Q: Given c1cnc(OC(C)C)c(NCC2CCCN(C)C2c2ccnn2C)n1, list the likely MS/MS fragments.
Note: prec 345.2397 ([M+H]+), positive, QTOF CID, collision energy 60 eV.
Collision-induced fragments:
dominant [above 30% of base peak]: 95.061 [C5H7N2+] 97.040 [C4H5N2O+] 110.097 [C7H12N+] 124.051 [C5H6N3O+]
intermediate [5-30%]: 69.045 [C3H5N2+] 79.029 [C4H3N2+] 83.061 [C4H7N2+] 84.081 [C5H10N+] 94.065 [C6H8N+] 121.076 [C7H9N2+] 133.077 [C8H9N2+] 149.108 [C9H13N2+]
